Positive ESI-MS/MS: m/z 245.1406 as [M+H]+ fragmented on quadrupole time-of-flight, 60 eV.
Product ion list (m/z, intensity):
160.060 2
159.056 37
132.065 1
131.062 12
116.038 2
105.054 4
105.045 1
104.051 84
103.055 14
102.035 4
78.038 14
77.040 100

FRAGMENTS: 159.056 C9H7N2O+; 131.062 C8H7N2+; 102.035 C7H4N+; 77.040 C6H5+
DIAGNOSTIC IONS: 77.040 = phenyl
FORMULA: C13H16N4O
SMILES: c1cc(C)cc2c(C(=O)N3CCC(N)C3)n[nH]c12
